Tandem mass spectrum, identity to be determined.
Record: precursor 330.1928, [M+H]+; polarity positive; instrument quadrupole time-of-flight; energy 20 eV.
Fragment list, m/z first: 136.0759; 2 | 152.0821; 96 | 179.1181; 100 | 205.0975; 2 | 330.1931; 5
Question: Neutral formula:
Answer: C17H23N5O2
Question: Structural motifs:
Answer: phenol, aniline nitrogen, urea, benzene ring, piperazine, pyrazole
Question: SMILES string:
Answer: n1c(C)c(NC(=O)N2CCN(c3cccc(O)c3)CC2)c(C)n1C
